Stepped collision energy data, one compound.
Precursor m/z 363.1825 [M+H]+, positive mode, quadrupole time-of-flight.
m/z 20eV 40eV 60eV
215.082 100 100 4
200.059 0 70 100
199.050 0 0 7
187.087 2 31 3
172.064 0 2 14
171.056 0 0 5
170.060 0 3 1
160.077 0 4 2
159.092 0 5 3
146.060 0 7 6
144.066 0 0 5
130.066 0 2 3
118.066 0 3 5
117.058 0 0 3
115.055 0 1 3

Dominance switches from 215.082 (C12H11N2O2+) to 200.059 (C11H8N2O2+) across the collision energy range.
- Assigned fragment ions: 215.082 C12H11N2O2+, 200.059 C11H8N2O2+, 187.087 C11H11N2O+, 172.064 C10H8N2O+
- Anyone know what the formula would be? C21H22N4O2
- 2D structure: COc1ccccc1-c1nn(C)cc1C(=O)N1CCN(C)c2ccccc21
- Compound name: 1-[3-(2-methoxyphenyl)-1-methyl-1H-pyrazole-4-carbonyl]-4-methyl-1,2,3,4-tetrahydroquinoxaline
